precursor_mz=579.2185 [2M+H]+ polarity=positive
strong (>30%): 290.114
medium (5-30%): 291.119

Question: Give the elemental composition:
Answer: C14H15N3O4
Question: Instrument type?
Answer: Bruker timsTOF Pro 2
Question: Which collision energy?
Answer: 20 eV
Question: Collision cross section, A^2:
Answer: 218.9
